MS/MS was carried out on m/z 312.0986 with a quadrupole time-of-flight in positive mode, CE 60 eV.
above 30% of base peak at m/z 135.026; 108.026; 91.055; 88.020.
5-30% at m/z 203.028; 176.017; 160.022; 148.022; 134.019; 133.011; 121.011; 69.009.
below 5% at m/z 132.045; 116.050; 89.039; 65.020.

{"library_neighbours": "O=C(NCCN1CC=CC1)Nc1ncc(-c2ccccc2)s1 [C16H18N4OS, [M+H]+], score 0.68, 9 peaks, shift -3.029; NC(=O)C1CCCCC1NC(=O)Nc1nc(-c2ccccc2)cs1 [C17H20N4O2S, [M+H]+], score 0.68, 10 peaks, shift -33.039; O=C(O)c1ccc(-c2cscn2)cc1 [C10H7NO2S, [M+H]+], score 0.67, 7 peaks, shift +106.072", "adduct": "[M+H]+", "formula": "C14H15F2N3OS", "fragments": "203.028 C10H7N2OS+; 108.026 C3H4F2NO+; 88.020 C3H3FNO+", "rdbe": "8", "smiles": "CCN(CC(F)F)C(=O)Nc1ncc(-c2ccccc2)s1"}
